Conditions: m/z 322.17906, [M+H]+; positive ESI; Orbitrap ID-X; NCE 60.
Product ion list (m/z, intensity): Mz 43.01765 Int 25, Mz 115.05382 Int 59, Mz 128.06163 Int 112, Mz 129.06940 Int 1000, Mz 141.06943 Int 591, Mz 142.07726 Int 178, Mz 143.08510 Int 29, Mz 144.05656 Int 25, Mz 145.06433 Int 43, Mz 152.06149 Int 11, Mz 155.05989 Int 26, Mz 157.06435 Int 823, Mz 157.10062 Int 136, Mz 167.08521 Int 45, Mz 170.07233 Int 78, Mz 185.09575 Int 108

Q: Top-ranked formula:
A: C21H23NO2
Q: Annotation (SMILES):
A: CCOc1ccc2ccccc2c1CNCC(O)c1ccccc1
